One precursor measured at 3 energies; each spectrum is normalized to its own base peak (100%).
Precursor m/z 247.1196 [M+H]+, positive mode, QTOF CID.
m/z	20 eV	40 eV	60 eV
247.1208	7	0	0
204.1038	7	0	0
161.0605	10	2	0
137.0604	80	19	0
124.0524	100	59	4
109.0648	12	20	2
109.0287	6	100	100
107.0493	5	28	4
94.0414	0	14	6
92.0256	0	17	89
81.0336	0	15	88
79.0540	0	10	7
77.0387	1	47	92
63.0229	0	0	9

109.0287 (C6H5O2+) becomes the base peak at high energy, while 124.0524 (C5H6N3O+) holds that role at low energy.
Candidate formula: C12H14N4O2. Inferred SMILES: COc1ccc(OCc2nnnn2C2CC2)cc1.
